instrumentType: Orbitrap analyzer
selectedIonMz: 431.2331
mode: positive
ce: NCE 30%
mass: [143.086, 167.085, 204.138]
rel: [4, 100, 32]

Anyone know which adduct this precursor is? [M+H]+
What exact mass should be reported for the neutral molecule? 430.2256
Which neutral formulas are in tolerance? C27H30N2O3 (+0.4 ppm), C19H31F5N2O3 (+0.8 ppm), C20H40Cl2O5 (+1.3 ppm), C19H40ClO6P (+1.7 ppm), C21H31N6O2P (+2.8 ppm); 54 CHNOPSFCl formulas within 5 ppm
Empirical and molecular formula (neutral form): C27H30N2O3
Structure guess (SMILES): O=C(NCC(O)(c1ccccc1)C1CCOCC1)NC(c1ccccc1)c1ccccc1
